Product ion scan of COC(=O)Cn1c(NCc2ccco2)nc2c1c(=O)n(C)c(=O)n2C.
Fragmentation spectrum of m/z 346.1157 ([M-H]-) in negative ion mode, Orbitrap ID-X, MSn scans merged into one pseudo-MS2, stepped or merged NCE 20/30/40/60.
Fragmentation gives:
Major (>30%): m/z 314.089 / 233.055 / 218.068 / 234.063
Moderate (5-30%): m/z 204.052 / 203.045 / 161.047 / 149.047 / 189.029 / 232.047 / 178.050 / 219.040 / 106.041 / 146.023 / 133.052 / 147.031
